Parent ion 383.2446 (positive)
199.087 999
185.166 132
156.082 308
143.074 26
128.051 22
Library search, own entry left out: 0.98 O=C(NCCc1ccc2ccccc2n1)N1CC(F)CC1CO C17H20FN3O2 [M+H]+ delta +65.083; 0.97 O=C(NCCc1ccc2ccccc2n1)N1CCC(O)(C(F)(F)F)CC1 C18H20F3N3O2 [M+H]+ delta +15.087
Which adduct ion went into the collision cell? [M+H]+
Give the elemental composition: C22H30N4O2
Precursor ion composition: C22H31N4O2+
Assign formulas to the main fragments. 199.087 C12H11N2O+, 185.166 C10H21N2O+, 156.082 C11H10N+
Any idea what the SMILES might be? N1(C2CCOCC2)CCN(C(=O)NCCc2ccc3ccccc3n2)C(C)C1
MS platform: Bruker timsTOF Pro 2
Energy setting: 40 eV
CCS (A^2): 201.5
